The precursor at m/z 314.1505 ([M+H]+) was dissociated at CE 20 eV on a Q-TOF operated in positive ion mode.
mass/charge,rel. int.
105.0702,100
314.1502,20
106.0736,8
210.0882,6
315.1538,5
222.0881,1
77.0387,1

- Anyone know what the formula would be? C17H19N3O3
- Formula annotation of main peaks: 210.0882 C9H12N3O3+; 105.0702 C8H9+
- Known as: methyl 2-[(4-methylphenyl)methyl]-3-oxo-2H,3H,5H,6H,7H,8H-pyrido[4,3-c]pyridazine-6-carboxylate
- Structural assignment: COC(=O)N1CCc2nn(Cc3ccc(C)cc3)c(=O)cc2C1
